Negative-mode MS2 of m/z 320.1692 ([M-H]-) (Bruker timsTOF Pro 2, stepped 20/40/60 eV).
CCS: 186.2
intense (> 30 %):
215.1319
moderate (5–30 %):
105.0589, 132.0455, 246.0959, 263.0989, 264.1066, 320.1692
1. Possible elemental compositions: C16H21F2N5 (-0.1 ppm), C18H27NO2S (+0.7 ppm), C11H27N7S2 (-1.4 ppm); 20 CHNOPSFCl formulas within 10 ppm
2. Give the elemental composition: C18H27NO2S
3. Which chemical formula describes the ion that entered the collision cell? C18H26NO2S-
4. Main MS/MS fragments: 264.1066 C14H18NO2S-; 263.0989 C14H17NO2S-; 246.0959 C14H16NOS-; 215.1319 C14H17NO-; 132.0455 C8H6NO-
5. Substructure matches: amide; benzene ring
6. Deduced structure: CC(C)(C)S(=O)Cc1cccc(NC(=O)C2CCCCC2)c1
7. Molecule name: N-{3-[(2-methylpropane-2-sulfinyl)methyl]phenyl}cyclohexanecarboxamide
